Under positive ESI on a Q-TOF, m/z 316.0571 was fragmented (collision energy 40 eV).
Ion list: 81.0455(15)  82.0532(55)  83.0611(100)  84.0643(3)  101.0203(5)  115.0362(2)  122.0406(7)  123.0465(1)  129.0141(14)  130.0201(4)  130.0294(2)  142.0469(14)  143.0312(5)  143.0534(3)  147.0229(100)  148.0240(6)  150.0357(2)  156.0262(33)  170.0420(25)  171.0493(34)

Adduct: [M+H]+
Formula: C12H11F2N3O3S
Smiles: c1(F)cc2c(cc1F)OCCN2S(=O)(=O)c1cn[nH]c1C
